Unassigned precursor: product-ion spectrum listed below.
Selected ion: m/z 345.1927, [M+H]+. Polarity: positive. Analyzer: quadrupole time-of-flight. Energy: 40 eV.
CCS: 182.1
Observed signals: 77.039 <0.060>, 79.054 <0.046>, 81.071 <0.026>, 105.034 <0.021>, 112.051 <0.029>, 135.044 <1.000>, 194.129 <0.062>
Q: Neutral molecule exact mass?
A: 344.1848
Q: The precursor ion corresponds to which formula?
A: C18H25N4O3+
Q: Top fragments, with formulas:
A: 194.129 C10H16N3O+; 135.044 C8H7O2+; 77.039 C6H5+
Q: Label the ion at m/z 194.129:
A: C10H16N3O+
Q: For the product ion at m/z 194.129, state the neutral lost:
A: C8H9NO2
Q: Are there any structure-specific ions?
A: 77.039 = phenyl
Q: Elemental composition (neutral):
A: C18H24N4O3
Q: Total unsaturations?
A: 9
Q: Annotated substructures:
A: secondary amine, benzene ring
Q: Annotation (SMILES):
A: Cn1c(CC2CCCCC2NCc2cccc3c2OCO3)n[nH]c1=O
